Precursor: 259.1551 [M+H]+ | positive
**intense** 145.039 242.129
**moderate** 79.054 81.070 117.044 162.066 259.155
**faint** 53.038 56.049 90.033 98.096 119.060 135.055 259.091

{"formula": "C14H18N4O", "fragments": "242.129 C14H16N3O+; 162.066 C8H8N3O+; 145.039 C8H5N2O+; 81.070 C6H9+; 79.054 C6H7+", "neutral_losses": "H3N (ammonia) to 242.129", "smiles": "NC1CCC(NC(=O)c2cnn3ccccc23)CC1", "instrument": "Orbitrap ID-X", "collision_energy": "merged NCE 20/30/60"}
